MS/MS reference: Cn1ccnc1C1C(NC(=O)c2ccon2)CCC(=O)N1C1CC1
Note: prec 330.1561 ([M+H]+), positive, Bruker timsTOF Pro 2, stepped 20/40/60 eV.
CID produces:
mz;int;Ion
95.061;192;C5H7N2+
133.075;150;C8H9N2+
176.082;731;C9H10N3O+
204.077;751;C10H10N3O2+
218.129;216;C12H16N3O+
273.099;1000;C13H13N4O3+
312.146;150;C16H18N5O2+
330.157;710;C16H20N5O3+
